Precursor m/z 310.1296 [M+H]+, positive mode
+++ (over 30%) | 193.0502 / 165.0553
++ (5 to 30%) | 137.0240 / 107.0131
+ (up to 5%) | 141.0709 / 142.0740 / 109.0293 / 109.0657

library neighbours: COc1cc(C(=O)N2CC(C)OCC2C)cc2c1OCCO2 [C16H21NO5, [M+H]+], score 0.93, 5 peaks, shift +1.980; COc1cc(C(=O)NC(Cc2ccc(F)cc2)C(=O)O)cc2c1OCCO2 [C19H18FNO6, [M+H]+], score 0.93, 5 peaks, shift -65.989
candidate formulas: C12H20FNO7 (-0.2 ppm), C15H19NO6 (+3.5 ppm), C13H21F2NO3S (+4.2 ppm), C9H20FN7S2 (+5.7 ppm); 29 CHNOPSFCl formulas within 10 ppm
formula: C15H19NO6
fragments: 193.0502 C10H9O4+; 165.0553 C9H9O3+; 137.0240 C7H5O3+
groups: carboxylic acid, amide, methoxy, benzene ring
smiles: COc1cc(C(=O)NCC(C)(C)C(=O)O)cc2c1OCCO2
name: 3-[(8-methoxy-2,3-dihydro-1,4-benzodioxin-6-yl)formamido]-2,2-dimethylpropanoic acid
instrument: Bruker timsTOF Pro 2
collision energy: 40 eV
